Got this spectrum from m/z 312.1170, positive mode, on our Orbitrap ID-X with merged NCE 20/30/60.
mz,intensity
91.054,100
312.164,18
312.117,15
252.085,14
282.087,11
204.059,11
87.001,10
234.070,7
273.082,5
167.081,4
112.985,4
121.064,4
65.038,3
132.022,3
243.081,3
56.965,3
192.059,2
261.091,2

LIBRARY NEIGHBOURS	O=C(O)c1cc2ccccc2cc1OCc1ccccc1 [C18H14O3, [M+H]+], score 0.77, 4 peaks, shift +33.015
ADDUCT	[M+H-H2O]+
NEUTRAL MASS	329.1198
CANDIDATE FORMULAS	C17H16F5N (0.0 ppm), C12H22F2NO5P (-0.2 ppm), C10H19N9S2 (-0.6 ppm), C17H19N3O2S (+1.5 ppm); 25 CHNOPSFCl formulas within 5 ppm
FORMULA	C17H19N3O2S
FRAGMENTS	234.070 C11H12N3OS+; 204.059 C10H10N3S+; 121.064 C8H9O+; 91.054 C7H7+; 87.001 C2H3N2S+
DIAGNOSTIC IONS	91.054 = benzyl/tropylium
SMILES	Cc1cccc(OCC(=O)NNC(=S)NCc2ccccc2)c1
